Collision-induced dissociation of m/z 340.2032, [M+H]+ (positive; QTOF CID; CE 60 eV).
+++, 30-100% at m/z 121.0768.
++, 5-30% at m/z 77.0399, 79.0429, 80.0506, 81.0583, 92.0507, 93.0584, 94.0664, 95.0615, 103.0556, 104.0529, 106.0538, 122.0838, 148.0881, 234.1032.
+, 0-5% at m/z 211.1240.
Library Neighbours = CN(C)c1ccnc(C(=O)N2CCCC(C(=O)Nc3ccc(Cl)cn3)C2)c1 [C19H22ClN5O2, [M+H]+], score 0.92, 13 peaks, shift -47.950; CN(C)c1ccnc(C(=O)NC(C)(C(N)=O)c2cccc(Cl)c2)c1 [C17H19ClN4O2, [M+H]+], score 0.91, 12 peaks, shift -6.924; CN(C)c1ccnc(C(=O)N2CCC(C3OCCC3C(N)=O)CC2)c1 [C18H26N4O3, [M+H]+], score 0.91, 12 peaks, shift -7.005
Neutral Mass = 339.1947
Candidate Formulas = C20H25N3O2 (+3.7 ppm), C10H23F2N9O2 (+4.9 ppm), C16H31ClFNO3 (-5.1 ppm), C17H29ClF3N (+5.5 ppm), C17H26F5N (-7.7 ppm); 27 CHNOPSFCl formulas within 10 ppm
Formula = C20H25N3O2
Fragments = 121.0768 C7H9N2+; 106.0538 C6H6N2+; 103.0556 C8H7+; 94.0664 C6H8N+; 93.0584 C6H7N+; 81.0583 C5H7N+; 80.0506 C5H6N+; 79.0429 C5H5N+
Diagnostic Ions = 77.0399 = phenyl
Smiles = CN(C)c1ccnc(C(=O)N2CC(c3ccccc3)OCC2(C)C)c1
